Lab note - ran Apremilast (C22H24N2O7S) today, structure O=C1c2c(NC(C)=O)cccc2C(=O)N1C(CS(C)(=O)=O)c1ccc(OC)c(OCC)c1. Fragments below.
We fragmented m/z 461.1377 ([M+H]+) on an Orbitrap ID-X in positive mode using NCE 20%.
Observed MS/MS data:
strong (>30%): 257.0841 [C12H17O4S+] 178.0990 [C11H14O2+]
weak (<5%): 267.0435 [C11H11N2O4S+]
